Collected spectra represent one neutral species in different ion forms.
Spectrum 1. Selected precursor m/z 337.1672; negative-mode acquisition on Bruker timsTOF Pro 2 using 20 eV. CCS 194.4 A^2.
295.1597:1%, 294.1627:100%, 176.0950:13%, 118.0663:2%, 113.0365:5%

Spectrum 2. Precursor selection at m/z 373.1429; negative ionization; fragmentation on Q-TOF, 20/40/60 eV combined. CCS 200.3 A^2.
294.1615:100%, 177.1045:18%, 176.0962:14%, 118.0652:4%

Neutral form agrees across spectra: 338.1745 from 337.1672 as [M-H]-, 338.1735 from 373.1429 as [M+Cl]-.
Best-fit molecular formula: C19H22N4O2
Exercise: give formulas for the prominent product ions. from the [M-H]- precursor, 294.1627 C18H20N3O-; 176.0950 C10H12N2O-; 113.0365 C4H5N2O2-
Assigned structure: CC(NC(N)=O)C(=O)Nc1ccc(CN2CCc3ccccc32)cc1
